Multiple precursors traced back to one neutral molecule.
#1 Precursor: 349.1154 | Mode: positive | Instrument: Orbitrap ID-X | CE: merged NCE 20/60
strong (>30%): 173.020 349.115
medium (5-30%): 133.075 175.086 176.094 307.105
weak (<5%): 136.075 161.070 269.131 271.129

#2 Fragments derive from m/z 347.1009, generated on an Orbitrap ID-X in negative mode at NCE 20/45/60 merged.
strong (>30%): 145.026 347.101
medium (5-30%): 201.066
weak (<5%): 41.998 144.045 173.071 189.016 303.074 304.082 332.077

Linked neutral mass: 348.1081 from 349.1154 as [M+H]+, 348.1082 from 347.1009 as [M-H]-
Question: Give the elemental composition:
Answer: C18H15F3N2O2
Question: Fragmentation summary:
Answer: from the [M-H]- precursor, 303.074 C16H10F3N2O-, 201.066 C11H9N2O2-, 145.026 C7H4F3-, 144.045 C9H6NO-, 41.998 CNO-
Question: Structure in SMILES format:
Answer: CN1C(=O)CCc2cc(NC(=O)c3ccc(C(F)(F)F)cc3)ccc21
Question: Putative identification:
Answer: N-(1-methyl-2-oxo-1,2,3,4-tetrahydroquinolin-6-yl)-4-(trifluoromethyl)benzamide
